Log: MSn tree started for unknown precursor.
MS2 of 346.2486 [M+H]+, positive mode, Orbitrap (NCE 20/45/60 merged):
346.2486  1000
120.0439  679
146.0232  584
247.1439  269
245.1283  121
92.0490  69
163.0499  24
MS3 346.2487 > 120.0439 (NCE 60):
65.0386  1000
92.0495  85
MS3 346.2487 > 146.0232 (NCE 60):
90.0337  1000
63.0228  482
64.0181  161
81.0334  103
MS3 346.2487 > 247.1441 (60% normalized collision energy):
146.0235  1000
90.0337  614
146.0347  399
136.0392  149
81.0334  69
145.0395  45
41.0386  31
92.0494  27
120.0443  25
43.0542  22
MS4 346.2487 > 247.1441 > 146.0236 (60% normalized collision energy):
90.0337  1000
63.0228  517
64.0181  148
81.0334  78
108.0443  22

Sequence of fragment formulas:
C20H32N3O2+ -(C13H26N2O)-> C7H6NO+
C20H32N3O2+ -(C12H28N2)-> C8H4NO2+
C20H32N3O2+ -(C6H13N)-> C14H19N2O2+ -(C6H15N)-> C8H4NO2+
{"formula": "C20H31N3O2", "smiles": "CCCN(CCC)C(=O)c1ccc(NC(=O)NC2CCCCC2)cc1"}
